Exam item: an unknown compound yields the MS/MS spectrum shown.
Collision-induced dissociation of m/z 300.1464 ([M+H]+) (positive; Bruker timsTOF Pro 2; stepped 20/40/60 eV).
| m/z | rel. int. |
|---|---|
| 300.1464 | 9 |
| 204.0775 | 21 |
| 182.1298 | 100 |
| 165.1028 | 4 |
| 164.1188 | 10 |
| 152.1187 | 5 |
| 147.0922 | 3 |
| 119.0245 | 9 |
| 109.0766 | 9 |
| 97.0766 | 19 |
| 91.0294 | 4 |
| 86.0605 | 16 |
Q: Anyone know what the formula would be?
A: C15H17N5O2
Q: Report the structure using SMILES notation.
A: C(#N)c1ccc(C(=O)NC2CCOC2c2cnn(C)c2C)[nH]1
